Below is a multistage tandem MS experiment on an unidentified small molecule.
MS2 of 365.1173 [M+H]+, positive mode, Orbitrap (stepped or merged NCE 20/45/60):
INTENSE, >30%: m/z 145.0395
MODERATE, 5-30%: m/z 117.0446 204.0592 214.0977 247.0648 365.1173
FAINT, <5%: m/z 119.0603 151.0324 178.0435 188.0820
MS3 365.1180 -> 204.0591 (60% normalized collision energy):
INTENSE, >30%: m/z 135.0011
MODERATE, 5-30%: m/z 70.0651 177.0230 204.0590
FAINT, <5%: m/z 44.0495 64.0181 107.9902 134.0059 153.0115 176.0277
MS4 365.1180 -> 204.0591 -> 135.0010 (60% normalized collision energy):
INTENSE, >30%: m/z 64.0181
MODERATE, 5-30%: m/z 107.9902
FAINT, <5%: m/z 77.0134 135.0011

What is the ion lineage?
C18H17N6OS+ -(C8H7N3O)-> C10H10N3S+ -(C4H7N)-> C6H3N2S+
Formula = C18H16N6OS
Smiles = O=C(c1cnc2ccccn12)N1CCN(c2ncnc3ccsc23)CC1
